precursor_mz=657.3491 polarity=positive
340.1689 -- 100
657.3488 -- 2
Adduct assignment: [2M+Na]+
Determine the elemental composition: C19H24FNO2
Which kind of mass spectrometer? Bruker timsTOF Pro 2
Energy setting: stepped 20/40/60 eV
Collision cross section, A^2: 255.4
